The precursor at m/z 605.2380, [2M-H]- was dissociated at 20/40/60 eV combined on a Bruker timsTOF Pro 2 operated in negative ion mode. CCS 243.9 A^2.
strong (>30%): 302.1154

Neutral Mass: 303.1219
Formula: C15H17N3O4
Precursor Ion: C30H33N6O8-
